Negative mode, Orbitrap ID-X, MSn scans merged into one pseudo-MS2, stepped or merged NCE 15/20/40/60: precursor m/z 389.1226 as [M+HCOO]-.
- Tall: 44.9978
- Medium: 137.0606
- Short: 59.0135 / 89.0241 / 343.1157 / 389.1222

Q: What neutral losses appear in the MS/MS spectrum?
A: CH2O2 (formic acid from the adduct) to 343.1157
Q: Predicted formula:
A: C19H20O6
Q: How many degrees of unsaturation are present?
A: 10
Q: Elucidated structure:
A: O=C1OC2C3=C1CCCC3C1(CC(c3ccoc3)OC1=O)C(C)C2O
Q: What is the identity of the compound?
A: Teucrin A
